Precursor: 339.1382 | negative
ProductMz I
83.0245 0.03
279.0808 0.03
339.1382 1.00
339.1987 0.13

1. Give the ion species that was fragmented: [M-H]-
2. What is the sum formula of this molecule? C16H24N2O4S
3. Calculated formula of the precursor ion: C16H23N2O4S-
4. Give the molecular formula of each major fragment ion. 279.0808 C13H15N2O3S-
5. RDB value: 6
6. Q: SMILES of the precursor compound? CCN1C(=O)CCc2cc(NS(=O)(=O)CCOC(C)C)ccc21
7. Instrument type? Orbitrap ID-X
8. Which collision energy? NCE 20
